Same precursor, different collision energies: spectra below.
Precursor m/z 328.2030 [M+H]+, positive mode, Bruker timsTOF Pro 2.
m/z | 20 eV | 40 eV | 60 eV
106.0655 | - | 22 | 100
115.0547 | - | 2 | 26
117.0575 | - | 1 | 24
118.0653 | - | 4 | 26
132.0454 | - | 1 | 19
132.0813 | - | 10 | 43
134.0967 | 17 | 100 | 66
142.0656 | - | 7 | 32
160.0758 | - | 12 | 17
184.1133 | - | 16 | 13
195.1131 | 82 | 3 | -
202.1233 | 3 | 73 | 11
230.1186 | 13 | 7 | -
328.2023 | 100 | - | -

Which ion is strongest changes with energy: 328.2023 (C19H26N3O2+) at the low end, 106.0655 (C7H8N+) at the high end.
FRAGMENTS	202.1233 C13H16NO+, 195.1131 C10H15N2O2+, 184.1133 C13H14N+, 160.0758 C10H10NO+, 142.0656 C10H8N+, 134.0967 C9H12N+, 132.0813 C9H10N+, 132.0454 C8H6NO+
FORMULA	C19H25N3O2
SMILES	CC1Cc2ccccc2N1C(=O)CCCc1nc(C(C)(C)C)no1
